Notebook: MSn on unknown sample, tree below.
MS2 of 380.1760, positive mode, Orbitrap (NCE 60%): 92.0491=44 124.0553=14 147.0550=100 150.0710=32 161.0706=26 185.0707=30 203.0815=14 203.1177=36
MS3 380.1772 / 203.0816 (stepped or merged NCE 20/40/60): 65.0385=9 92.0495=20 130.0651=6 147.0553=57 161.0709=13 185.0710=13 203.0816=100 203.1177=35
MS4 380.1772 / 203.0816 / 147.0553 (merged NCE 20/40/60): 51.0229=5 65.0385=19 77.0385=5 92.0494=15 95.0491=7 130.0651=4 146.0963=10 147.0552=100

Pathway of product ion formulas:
C22H23FN3O2+, minus C11H12FN gives C11H11N2O2+, minus C3H4O gives C8H7N2O+
Which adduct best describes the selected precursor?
[M+H]+
What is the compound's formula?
C22H22FN3O2
Can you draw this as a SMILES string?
O=C(CCCc1ccc2[nH]c(=O)[nH]c2c1)N1CC2(CCC2)c2c(F)cccc21
